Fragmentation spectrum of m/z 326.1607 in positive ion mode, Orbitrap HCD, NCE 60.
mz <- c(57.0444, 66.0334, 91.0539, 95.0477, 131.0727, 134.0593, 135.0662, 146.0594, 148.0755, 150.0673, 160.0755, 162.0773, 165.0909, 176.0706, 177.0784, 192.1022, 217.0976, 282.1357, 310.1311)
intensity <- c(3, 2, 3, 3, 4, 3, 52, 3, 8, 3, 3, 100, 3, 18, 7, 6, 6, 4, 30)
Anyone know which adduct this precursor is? [M+H]+. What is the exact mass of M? 325.1539. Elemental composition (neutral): C17H19N5O2. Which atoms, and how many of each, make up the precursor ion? C17H20N5O2+. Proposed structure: n1c(N2CCc3cc(OC)c(OC)cc3C2)ccc2nnc(C)n12.
